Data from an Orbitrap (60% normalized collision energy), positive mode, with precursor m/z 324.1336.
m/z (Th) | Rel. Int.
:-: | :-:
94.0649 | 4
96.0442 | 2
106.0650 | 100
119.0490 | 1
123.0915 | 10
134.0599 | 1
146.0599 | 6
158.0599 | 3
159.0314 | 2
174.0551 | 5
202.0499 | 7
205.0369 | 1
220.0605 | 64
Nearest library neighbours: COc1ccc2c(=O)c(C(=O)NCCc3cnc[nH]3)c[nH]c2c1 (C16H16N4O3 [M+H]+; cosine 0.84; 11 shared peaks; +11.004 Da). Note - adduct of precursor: [M+H]+. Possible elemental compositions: C10H18F5N3O3 (-1.6 ppm), C18H17N3O3 (-2.1 ppm), C10H19ClFN7O2 (-3.0 ppm), C11H22FN5OS2 (+4.2 ppm), C11H23ClN5O2P (-4.5 ppm); 22 CHNOPSFCl formulas within 5 ppm. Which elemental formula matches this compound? C18H17N3O3. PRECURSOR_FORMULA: C18H18N3O3+. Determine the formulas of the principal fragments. 202.0499 C11H8NO3+; 174.0551 C10H8NO2+; 146.0599 C9H8NO+; 123.0915 C7H11N2+; 106.0650 C7H8N+; 94.0649 C6H8N+. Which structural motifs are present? amide, methoxy, benzene ring, pyridine. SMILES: COc1ccc2c(=O)c(C(=O)NCCc3ccccn3)c[nH]c2c1.
